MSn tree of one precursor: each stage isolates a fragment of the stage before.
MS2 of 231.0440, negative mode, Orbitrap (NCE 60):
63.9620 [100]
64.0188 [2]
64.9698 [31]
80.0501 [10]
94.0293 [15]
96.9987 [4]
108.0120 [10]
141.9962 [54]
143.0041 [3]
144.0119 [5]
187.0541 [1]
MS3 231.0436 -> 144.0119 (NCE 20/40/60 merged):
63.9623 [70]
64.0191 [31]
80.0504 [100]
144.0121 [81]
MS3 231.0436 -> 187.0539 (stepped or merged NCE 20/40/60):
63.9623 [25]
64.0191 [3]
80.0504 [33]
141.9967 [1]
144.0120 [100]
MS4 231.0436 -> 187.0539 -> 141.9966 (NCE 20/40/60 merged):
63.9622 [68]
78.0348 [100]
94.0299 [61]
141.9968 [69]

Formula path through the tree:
C8H11N2O4S- -(C3H5NO2)-> C5H6NO2S-
C8H11N2O4S- -(CO2)-> C7H11N2O2S- -(C2H7N)-> C5H4NO2S-
{"adduct": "[M-H]-", "formula": "C8H12N2O4S", "smiles": "CN(C)S(=O)(=O)c1cc(C(=O)O)n(C)c1"}
